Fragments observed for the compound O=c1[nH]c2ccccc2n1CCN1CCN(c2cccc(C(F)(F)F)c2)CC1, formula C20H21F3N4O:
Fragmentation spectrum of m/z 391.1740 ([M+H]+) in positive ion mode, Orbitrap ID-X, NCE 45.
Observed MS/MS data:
161.0709; I=999 C9H9N2O+
119.0604; I=177 C7H7N2+
84.0807; I=30 C5H10N+
200.0681; I=22 C10H9F3N+
257.1258; I=20 C13H16F3N2+
